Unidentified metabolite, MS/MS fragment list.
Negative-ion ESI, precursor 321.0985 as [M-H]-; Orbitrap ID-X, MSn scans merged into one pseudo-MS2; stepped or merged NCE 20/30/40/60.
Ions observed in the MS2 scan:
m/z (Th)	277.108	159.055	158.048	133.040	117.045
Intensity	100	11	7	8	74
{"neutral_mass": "322.1066", "precursor_ion": "C17H13N4O3-", "fragments": "277.108 C16H13N4O-", "neutral_losses": "CO2 (carbon dioxide) to 277.108", "formula": "C17H14N4O3", "rdbe": "13", "groups": "carboxylic acid, phenol, aniline nitrogen, benzene ring, pyrimidine", "smiles": "O=C(O)c1cc(Nc2ccnc(Nc3ccccc3)n2)ccc1O"}
